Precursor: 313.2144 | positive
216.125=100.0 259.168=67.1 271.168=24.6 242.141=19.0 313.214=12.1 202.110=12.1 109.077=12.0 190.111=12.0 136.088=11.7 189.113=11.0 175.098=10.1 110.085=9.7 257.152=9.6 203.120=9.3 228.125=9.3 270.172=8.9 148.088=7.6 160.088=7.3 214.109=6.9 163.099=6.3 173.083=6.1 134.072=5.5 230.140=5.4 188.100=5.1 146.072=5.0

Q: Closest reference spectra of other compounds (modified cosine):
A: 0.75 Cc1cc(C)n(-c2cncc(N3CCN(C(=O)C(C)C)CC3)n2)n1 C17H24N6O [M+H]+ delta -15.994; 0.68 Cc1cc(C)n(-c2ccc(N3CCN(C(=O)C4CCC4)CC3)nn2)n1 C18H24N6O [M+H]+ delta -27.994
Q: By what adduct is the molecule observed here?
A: [M+H]+
Q: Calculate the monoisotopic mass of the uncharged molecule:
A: 312.2062
Q: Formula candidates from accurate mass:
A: C17H24N6 (+2.8 ppm), C13H30ClFN4O (-6.7 ppm), C14H30F2N2OS (+7.8 ppm), C11H29ClN6O2 (+9.8 ppm); 17 CHNOPSFCl formulas within 10 ppm
Q: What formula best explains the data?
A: C17H24N6
Q: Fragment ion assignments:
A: 271.168 C14H19N6+, 259.168 C13H19N6+, 242.141 C13H16N5+, 216.125 C11H14N5+, 202.110 C10H12N5+
Q: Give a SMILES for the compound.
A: Cc1cc(C)n(-c2cncc(N3CCN(CC4CC4)CC3)n2)n1
Q: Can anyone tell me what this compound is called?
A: 2-[4-(cyclopropylmethyl)piperazin-1-yl]-6-(3,5-dimethyl-1H-pyrazol-1-yl)pyrazine
Q: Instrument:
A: Bruker timsTOF Pro 2
Q: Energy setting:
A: 40 eV
Q: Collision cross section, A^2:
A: 174.1
